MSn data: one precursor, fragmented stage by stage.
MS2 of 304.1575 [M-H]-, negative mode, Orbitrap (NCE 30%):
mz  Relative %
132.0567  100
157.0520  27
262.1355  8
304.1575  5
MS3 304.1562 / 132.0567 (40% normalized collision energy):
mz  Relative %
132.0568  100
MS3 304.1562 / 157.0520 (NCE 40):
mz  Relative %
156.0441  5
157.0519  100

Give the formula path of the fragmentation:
C18H18N5-, minus C11H12N2 gives C7H6N3-
C18H18N5-, minus C10H13N gives C8H5N4-
1. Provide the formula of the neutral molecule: C18H19N5
2. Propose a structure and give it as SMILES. CC(C)c1ccc(C2N=C(N)Nc3nc4ccccc4n32)cc1
